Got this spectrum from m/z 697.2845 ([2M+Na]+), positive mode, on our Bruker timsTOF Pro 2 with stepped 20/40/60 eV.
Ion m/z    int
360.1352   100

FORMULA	C16H23N3O3S
PRECURSOR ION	C32H46N6NaO6S2+
FRAGMENTS	360.1352 C16H23N3NaO3S+
